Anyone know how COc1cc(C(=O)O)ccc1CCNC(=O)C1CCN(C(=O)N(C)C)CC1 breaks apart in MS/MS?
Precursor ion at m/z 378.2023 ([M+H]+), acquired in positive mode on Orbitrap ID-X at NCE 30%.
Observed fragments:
82.0647 174
84.0803 74
112.0753 999
126.0546 30
161.0594 94
179.0701 67
180.1015 23
183.1121 22
289.1549 247
